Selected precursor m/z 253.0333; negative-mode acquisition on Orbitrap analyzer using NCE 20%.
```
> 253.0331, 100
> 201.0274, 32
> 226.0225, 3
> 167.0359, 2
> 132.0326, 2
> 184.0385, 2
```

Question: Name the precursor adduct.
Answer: [M-H]-
Question: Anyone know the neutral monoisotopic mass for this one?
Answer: 254.0415
Question: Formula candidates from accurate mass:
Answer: C8H10N6S2 (-1.0 ppm), C9H16Cl2N2S (-2.2 ppm), C7H11F5O2S (+2.3 ppm), C12H11FO3S (-2.8 ppm), C10H5F3N4O (-3.8 ppm); 14 CHNOPSFCl formulas within 5 ppm
Question: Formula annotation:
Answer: C10H5F3N4O
Question: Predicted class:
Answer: Phenylhydrazines
Question: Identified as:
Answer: FCCP
Question: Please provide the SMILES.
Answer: N#CC(C#N)=NNc1ccc(OC(F)(F)F)cc1
